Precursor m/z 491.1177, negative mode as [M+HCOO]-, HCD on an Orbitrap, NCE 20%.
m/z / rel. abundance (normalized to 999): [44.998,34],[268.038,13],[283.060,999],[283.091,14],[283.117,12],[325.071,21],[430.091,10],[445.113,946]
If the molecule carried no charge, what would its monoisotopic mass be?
446.1213
Precursor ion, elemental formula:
C23H23O12-
Major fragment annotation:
445.113 C22H21O10-, 283.060 C16H11O5-, 44.998 CHO2-
Give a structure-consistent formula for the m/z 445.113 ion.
C22H21O10-
Q: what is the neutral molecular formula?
C22H22O10
Structure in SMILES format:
COc1c(OC2OC(CO)C(O)C(O)C2O)cc2oc(-c3ccccc3)cc(=O)c2c1O
Compound:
Oroxylin 7-O-glucoside
